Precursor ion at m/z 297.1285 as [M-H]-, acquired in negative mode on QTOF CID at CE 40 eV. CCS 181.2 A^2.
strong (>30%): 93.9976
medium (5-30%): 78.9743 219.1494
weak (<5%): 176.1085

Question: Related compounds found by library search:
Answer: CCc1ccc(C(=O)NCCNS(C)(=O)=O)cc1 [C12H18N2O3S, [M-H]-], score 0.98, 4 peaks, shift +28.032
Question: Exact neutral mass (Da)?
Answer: 298.1351
Question: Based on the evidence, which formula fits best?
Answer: C14H22N2O3S
Question: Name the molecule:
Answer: 4-tert-butyl-N-(2-methanesulfonamidoethyl)benzamide
Question: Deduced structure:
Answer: CC(C)(C)c1ccc(C(=O)NCCNS(C)(=O)=O)cc1
